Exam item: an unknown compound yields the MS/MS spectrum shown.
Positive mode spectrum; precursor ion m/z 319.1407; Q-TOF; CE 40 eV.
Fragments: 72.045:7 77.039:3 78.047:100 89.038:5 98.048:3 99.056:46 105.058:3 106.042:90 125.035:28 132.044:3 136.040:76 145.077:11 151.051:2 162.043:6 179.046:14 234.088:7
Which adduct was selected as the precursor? [M+H]+. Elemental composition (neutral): C15H18N4O4. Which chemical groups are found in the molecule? nitro, urea, benzene ring. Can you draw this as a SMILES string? Cc1cc(NC(=O)N(Cc2ccc([N+](=O)[O-])cc2)C(C)C)no1.
